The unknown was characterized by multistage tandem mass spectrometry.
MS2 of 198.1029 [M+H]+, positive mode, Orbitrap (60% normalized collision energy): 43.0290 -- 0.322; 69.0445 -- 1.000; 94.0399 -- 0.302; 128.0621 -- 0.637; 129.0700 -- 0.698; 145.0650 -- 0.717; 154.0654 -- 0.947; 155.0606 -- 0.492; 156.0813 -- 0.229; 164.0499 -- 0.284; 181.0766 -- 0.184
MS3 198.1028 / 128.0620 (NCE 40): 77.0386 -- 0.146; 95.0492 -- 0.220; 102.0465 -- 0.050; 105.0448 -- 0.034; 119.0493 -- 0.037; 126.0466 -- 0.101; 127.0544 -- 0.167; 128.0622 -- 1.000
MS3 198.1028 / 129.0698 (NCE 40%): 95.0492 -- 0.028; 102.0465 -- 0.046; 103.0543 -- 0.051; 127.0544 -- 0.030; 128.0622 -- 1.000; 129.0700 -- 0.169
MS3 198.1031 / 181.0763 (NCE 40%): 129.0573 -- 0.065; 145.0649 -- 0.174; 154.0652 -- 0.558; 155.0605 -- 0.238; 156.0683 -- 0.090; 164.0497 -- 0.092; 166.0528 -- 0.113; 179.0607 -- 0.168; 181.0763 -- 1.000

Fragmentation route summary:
C12H12N3+, minus H3N gives C12H9N2+
- Based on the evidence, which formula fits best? C12H11N3
- Which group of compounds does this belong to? Benzene and substituted derivatives / Styrenes
- Which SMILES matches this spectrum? Nc1nccc(C=Cc2ccccc2)n1
